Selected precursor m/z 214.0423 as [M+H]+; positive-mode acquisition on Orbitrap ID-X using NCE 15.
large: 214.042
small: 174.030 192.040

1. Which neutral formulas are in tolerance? C8H5F2N3O2 (+0.2 ppm), C9H9FNO2P (-2.2 ppm), C13H8ClN (+2.3 ppm), C10H9ClFNO (-3.0 ppm); 5 CHNOPSFCl formulas within 5 ppm
2. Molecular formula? C8H5F2N3O2
3. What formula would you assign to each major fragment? 174.030 C8H4N3O2+
4. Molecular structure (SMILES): O=C(O)c1c(C(F)F)nc2cnccn12
